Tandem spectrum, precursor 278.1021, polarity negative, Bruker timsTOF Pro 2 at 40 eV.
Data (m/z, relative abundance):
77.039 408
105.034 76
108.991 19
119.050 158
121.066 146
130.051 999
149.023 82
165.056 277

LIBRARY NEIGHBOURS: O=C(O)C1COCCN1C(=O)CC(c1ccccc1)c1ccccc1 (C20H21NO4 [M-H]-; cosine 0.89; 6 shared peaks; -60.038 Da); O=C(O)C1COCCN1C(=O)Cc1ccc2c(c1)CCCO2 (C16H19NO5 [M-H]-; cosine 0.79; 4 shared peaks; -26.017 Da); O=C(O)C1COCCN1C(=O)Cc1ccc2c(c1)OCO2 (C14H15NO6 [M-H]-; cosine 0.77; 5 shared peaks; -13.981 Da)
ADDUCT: [M-H]-
CANDIDATE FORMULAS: C14H17NO5 (-4.6 ppm), C10H13F4N5 (-4.8 ppm), C10H13N7O3 (+5.0 ppm), C7H17ClF3N5O (+7.2 ppm); 21 CHNOPSFCl formulas within 10 ppm
FORMULA: C14H17NO5
FRAGMENTS: 130.051 C5H8NO3-, 121.066 C8H9O-, 119.050 C8H7O-, 105.034 C7H5O-, 77.039 C6H5-
SMILES: COC(C(=O)N1CCOCC1C(=O)O)c1ccccc1
NAME: 4-[(2R)-2-methoxy-2-phenylacetyl]morpholine-3-carboxylic acid
